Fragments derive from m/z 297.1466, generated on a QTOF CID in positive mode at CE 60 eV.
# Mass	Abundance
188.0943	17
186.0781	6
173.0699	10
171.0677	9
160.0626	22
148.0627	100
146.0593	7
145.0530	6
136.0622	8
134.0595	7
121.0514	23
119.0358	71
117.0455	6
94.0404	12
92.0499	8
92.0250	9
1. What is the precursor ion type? [M+H]+
2. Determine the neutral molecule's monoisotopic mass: 296.1386
3. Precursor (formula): C15H17N6O+
4. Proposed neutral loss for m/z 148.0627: C9H11NO
5. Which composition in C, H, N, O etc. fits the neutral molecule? C15H16N6O
6. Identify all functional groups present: aniline nitrogen, pyridine, pyrrolidine, imidazole, pyrimidine
7. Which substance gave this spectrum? 6-{3-[(pyridin-4-yl)methoxy]pyrrolidin-1-yl}-7H-purine
8. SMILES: c1cc(COC2CCN(c3ncnc4nc[nH]c34)C2)ccn1
